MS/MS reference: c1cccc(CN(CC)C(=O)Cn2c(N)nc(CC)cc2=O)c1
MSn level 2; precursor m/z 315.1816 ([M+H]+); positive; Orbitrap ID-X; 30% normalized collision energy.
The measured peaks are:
91.054 (24), 136.112 (23), 152.081 (24), 180.076 (100)
